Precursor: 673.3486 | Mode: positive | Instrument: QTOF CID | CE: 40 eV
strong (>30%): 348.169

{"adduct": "[2M+Na]+", "formula": "C19H23N3O2", "fragments": "348.169 C19H23N3NaO2+"}
